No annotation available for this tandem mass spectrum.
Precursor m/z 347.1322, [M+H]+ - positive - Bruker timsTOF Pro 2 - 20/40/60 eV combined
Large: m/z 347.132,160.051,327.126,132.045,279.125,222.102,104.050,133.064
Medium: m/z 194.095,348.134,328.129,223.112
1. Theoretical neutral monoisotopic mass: 346.1241
2. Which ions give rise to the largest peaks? 327.126 C17H16FN4O2+, 160.051 C8H6N3O+, 132.045 C8H6NO+
3. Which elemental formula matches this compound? C17H16F2N4O2
4. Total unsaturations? 11
5. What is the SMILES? CN(Cc1cccc(OC(F)F)c1)C(=O)c1ccc2c(c1)nnn2C
